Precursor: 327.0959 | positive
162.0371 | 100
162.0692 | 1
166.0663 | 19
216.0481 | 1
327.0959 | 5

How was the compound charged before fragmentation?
[M+H]+
Candidate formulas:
C9H19Cl2F3N4O (-0.5 ppm), C18H15FN2OS (-0.9 ppm), C9H18N4O7S (-3.1 ppm), C9H15FN4O8 (+3.8 ppm); 40 CHNOPSFCl formulas within 5 ppm
Candidate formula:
C18H15FN2OS
Formula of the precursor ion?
C18H16FN2OS+
Substructures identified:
amide, thioether, benzene ring, pyridine, aryl fluoride
Report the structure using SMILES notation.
O=C(CCSc1ccc2ccccc2n1)Nc1ccc(F)cc1
Which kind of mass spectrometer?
Orbitrap ID-X
Energy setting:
NCE 20
